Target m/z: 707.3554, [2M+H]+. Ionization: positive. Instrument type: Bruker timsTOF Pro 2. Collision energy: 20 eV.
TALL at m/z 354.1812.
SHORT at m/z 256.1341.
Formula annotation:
C20H23N3O3
What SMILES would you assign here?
CCc1ccc2occ(C(=O)N3CCCCC3c3noc(CC)n3)c2c1
Any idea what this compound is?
2-(5-ethyl-1,2,4-oxadiazol-3-yl)-1-(5-ethyl-1-benzofuran-3-carbonyl)piperidine
